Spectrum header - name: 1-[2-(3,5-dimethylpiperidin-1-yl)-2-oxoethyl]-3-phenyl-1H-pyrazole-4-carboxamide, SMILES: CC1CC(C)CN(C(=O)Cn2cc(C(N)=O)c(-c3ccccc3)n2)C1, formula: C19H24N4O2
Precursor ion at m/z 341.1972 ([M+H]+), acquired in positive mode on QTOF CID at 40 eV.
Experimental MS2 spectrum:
70.067: 3 C4H8N+; 83.087: 8 C6H11+; 112.113: 100 C7H14N+; 114.129: 8 C7H16N+; 126.129: 82 C8H16N+; 128.050: 5 C9H6N+; 130.066: 6; 144.045: 7;
145.077: 4 C9H9N2+; 154.124: 10 C9H16NO+; 157.077: 41 C10H9N2+; 171.056: 5 C10H7N2O+; 172.088: 8 C10H10N3+; 173.073: 13 C10H9N2O+; 183.056: 29 C11H7N2O+; 185.072: 3 C11H9N2O+;
200.083: 35 C11H10N3O+; 298.193: 11 C18H24N3O+; 324.172: 43 C19H22N3O2+; 341.198: 6 C19H25N4O2+
Collision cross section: 190.5
